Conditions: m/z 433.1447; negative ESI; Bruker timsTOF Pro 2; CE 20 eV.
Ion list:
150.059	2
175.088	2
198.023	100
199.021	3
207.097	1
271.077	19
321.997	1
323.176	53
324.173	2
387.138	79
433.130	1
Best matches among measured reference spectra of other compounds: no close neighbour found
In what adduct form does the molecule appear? [M+HCOO]-
Mass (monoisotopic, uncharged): 388.1457
Formula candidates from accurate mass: C15H27F3N2O2S2 (-0.3 ppm), C20H24N2O4S (+2.1 ppm), C13H27ClFN4O4P (+5.8 ppm), C16H20N8O2S (+9.0 ppm); 125 CHNOPSFCl formulas within 10 ppm
From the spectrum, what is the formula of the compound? C20H24N2O4S
Losses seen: CH2O2 (formic acid from the adduct) to 387.138
Total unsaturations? 10
What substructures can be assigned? amide; alcohol; sulfonamide; benzene ring
Canonical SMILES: CNC(=O)c1ccc(S(=O)(=O)N(CCCO)C2CCc3ccccc32)cc1
